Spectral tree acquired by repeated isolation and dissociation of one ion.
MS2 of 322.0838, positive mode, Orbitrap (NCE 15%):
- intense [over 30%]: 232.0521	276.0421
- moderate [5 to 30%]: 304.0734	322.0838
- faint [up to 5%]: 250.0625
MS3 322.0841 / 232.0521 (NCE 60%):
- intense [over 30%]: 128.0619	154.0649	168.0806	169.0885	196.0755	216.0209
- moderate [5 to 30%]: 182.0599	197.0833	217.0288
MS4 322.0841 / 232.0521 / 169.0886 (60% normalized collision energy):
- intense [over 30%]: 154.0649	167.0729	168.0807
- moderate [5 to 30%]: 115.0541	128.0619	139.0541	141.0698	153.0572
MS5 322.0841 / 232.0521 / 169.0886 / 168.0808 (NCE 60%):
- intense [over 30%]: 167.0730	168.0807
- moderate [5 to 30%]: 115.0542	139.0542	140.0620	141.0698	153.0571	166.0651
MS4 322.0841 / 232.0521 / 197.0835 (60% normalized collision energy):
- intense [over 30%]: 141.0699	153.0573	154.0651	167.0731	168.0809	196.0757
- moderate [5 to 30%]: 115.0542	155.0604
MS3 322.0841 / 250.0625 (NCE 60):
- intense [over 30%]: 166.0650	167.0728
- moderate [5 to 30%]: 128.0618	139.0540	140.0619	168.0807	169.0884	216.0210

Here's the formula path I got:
C16H17ClNO4+, minus C3H6O3 gives C13H11ClNO+, minus CClO gives C12H11N+, minus H gives C12H10N+
C16H17ClNO4+, minus C3H6O3 gives C13H11ClNO+, minus Cl gives C13H11NO+
C16H17ClNO4+, minus C3H4O2 gives C13H13ClNO2+
Precursor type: [M+H]+
Formula: C16H16ClNO4
Connectivity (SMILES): CCOC(=O)c1cc(-c2cc(Cl)ccc2C(=O)O)n(C)c1C
